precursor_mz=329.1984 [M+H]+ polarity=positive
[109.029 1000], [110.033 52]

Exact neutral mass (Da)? 328.1899
Formula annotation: C18H24N4O2
Write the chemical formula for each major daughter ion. 109.029 C6H5O2+
Sum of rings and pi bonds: 9
Structure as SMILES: Cc1occc1C(=O)N1CC(c2nc(C(C)C)n[nH]2)C(C2CC2)C1
Instrument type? Bruker timsTOF Pro 2
Which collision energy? 60 eV
